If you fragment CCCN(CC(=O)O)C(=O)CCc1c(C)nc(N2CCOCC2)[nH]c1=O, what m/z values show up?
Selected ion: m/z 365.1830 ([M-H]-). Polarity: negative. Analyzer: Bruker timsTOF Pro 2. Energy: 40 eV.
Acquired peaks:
[116.0713,100] [C5H10NO2-]  [206.0936,13] [C10H12N3O2-]  [218.0932,8] [C11H12N3O2-]  [230.0932,15] [C12H12N3O2-]  [248.1037,31] [C12H14N3O3-]  [252.1350,10] [C12H18N3O3-]  [277.1666,9] [C14H21N4O2-]  [303.1823,12] [C16H23N4O2-].
CCS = 193.5
